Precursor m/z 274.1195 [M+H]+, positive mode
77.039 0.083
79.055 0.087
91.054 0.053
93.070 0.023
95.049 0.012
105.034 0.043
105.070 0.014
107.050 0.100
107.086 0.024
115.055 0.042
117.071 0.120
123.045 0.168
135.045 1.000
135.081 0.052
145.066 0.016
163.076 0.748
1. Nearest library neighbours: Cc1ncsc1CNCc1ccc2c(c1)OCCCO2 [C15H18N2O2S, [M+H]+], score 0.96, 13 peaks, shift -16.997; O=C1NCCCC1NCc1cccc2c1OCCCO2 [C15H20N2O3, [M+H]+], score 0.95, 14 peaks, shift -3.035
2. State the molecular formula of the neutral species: C14H15N3O3
3. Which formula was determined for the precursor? C14H16N3O3+
4. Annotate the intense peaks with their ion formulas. 163.076 C10H11O2+, 135.045 C8H7O2+, 123.045 C7H7O2+, 117.071 C9H9+, 107.050 C7H7O+, 91.054 C7H7+, 79.055 C6H7+, 77.039 C6H5+
5. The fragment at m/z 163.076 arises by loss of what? C4H5N3O
6. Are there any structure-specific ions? 107.050 = hydroxybenzyl, 91.054 = benzyl/tropylium, 77.039 = phenyl
7. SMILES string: c12cc(CNc3cc(O)ncn3)ccc1OCCCO2
8. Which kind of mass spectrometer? Bruker timsTOF Pro 2
9. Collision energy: 40 eV
10. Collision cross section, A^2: 168.8
